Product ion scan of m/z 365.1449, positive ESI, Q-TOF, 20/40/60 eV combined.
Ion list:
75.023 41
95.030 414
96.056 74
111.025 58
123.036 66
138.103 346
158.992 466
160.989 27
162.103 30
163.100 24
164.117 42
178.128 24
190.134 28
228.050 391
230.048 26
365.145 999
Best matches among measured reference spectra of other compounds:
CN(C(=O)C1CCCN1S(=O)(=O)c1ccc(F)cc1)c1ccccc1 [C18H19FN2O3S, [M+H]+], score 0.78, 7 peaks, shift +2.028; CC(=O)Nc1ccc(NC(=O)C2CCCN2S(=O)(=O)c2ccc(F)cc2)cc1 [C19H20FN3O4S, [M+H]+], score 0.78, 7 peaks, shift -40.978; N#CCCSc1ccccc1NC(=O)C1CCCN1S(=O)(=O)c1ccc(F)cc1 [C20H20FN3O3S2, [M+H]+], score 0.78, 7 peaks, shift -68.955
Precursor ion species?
[M+H]+
What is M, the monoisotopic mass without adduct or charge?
364.1369
Formula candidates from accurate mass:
C17H21FN4O2S (+1.9 ppm), C17H24N4OS2 (-4.2 ppm), C16H23ClF6 (-4.5 ppm), C10H26Cl2N6O4 (-4.5 ppm), C14H25FN4O2S2 (-7.3 ppm); 100 CHNOPSFCl formulas within 10 ppm
Molecular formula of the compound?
C17H21FN4O2S
Assign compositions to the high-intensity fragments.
228.050 C10H11FNO2S+, 164.117 C9H14N3+, 158.992 C6H4FO2S+, 96.056 C4H6N3+, 95.030 C6H4F+
Please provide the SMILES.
O=S(=O)(c1ccccc1F)N1CCCC1c1nnc2n1CCCCC2
